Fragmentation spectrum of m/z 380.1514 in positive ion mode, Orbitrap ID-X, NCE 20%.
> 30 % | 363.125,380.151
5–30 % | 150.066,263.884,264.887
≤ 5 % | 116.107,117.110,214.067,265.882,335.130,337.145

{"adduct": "[M+H]+", "neutral_losses": "H3N (ammonia) to 363.125; CH3NO (formamide (or NH3 + CO)) to 335.130", "formula": "C20H18FN5O2", "rdbe": "14", "class": "Phenylpyridines", "smiles": "COc1cccc(-c2cc(F)ccc2C2Cc3nc(N)nc(C)c3C(=O)N2)n1", "name": "NVP-HSP990"}
